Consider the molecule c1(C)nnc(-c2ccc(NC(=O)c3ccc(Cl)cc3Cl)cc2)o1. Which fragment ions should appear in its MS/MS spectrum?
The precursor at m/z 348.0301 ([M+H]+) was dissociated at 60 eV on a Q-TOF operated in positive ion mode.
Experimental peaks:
    93.0337;7.2
    108.9842;8.0 <C6H2Cl+>
    121.0286;10.2
    144.9611;38.3 <C6H3Cl2+>
    172.9560;100.0 <C7H3Cl2O+>
